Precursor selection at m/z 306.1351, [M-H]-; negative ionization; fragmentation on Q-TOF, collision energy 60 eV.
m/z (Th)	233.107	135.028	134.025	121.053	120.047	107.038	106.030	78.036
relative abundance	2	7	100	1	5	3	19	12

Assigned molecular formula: C16H21NO5. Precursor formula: C16H20NO5-. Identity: 2-[4-(N-methyl-2-methyloxane-3-amido)phenoxy]acetic acid. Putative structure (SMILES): CC1OCCCC1C(=O)N(C)c1ccc(OCC(=O)O)cc1.
